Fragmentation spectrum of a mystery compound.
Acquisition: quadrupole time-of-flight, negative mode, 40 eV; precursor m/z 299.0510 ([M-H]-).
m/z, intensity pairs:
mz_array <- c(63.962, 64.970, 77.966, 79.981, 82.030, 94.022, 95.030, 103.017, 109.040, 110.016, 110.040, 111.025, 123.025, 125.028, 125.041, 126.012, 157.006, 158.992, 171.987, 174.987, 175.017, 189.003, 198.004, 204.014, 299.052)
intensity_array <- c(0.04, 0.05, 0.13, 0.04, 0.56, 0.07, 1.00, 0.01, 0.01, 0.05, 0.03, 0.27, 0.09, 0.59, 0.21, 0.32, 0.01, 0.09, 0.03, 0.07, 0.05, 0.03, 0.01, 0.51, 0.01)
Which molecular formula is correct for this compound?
C12H13FN2O4S
Give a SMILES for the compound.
COc1ccc(F)cc1S(=O)(=O)NCc1ocnc1C
Assigned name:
5-fluoro-2-methoxy-N-[(4-methyl-1,3-oxazol-5-yl)methyl]benzene-1-sulfonamide
